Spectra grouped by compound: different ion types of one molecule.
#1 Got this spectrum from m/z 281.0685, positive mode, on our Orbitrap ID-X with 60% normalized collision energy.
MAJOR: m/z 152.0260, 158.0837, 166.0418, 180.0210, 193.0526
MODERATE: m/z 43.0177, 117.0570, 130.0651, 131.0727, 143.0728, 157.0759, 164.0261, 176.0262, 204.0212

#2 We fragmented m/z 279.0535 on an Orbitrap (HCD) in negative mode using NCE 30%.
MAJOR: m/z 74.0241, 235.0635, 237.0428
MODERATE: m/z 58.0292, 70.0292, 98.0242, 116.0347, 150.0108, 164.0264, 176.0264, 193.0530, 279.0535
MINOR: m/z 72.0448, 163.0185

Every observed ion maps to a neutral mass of 280.0612 from 281.0685 as [M+H]+, 280.0608 from 279.0535 as [M-H]-.
- What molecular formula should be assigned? C13H13ClN2O3
- Major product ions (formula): from the [M+H]+ precursor, 193.0526 C10H10ClN2+, 166.0418 C9H9ClN+, 158.0837 C10H10N2+, 152.0260 C8H7ClN+, 117.0570 C8H7N+
- Structure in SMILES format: CC(=O)NC(Cc1c[nH]c2c(Cl)cccc12)C(=O)O
